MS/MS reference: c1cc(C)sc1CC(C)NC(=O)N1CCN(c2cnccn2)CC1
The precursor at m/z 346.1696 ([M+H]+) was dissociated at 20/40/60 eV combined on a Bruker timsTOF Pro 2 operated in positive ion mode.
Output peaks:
79.030|3%,95.061|6%,111.027|6%,122.072|64%,139.059|7%,148.088|6%,149.084|4%,165.114|100%,191.093|8%,234.136|3%
